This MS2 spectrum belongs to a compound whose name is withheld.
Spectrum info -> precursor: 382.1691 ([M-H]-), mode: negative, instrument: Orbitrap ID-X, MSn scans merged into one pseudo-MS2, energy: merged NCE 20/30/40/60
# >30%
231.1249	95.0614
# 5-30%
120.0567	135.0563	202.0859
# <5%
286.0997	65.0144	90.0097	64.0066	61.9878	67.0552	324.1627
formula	C20H22FN5O2
smiles	CCCc1cc(=O)n(CC(=O)Nc2cccc(F)c2)c(-n2nc(C)cc2C)n1
